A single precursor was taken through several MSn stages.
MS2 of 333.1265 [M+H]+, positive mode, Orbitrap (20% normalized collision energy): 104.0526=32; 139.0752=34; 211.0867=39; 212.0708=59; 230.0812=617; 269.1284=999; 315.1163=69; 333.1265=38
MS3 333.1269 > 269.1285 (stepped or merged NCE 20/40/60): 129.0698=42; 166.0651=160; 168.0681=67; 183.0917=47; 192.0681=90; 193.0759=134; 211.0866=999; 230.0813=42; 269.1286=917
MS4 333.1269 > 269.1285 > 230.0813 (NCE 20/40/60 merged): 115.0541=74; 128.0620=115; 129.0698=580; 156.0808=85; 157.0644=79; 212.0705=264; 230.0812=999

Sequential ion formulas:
C17H21N2O3S+ -(CH4OS)-> C16H17N2O2+
Molecular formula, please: C17H20N2O3S
Q: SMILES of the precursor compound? Cc1[nH]c(=O)c(C(=O)NC(C)C[S+](C)[O-])cc1-c1ccccc1
